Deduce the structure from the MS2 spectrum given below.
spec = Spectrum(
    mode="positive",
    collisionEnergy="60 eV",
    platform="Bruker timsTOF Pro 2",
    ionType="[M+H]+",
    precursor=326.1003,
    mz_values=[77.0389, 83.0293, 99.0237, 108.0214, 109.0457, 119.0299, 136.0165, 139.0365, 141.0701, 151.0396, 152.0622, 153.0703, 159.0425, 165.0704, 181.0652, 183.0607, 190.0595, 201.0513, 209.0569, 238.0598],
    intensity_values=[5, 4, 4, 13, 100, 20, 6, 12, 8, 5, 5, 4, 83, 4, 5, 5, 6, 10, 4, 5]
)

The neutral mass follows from [M+H]+ as 326.1003 - 1.0073 = 325.0930 Da.
63 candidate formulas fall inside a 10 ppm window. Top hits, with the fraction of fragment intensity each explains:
C16H14F3NO3 +1.4 ppm, 98%
C11H12FN7O4 -1.4 ppm, 97%
C10H15F3N5O2P +4.5 ppm, 98%
C19H13F2NO2 +4.9 ppm, 97%
C9H11F4N7O2 +6.1 ppm, 95%
C16H14F3NO3 and C10H15F3N5O2P explain the fragments about equally well. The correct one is C16H14F3NO3 (+1.4 ppm, RDBE 9).
Sub-formulas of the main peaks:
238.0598 C13H9F3O+, loss of C3H6NO2
181.0652 C13H9O+, loss of C3H6F3NO2
165.0704 C13H9+, loss of C3H6F3NO3
159.0425 C8H6F3+, loss of C8H9NO3
151.0396 C8H7O3+, loss of C8H8F3N
77.0389 C6H5+, loss of C10H10F3NO3; phenyl
The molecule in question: 3-methoxy-2-{[3-(trifluoromethyl)phenyl]methoxy}benzamide (C16H14F3NO3), SMILES COc1cccc(C(N)=O)c1OCc1cccc(C(F)(F)F)c1.
Alternative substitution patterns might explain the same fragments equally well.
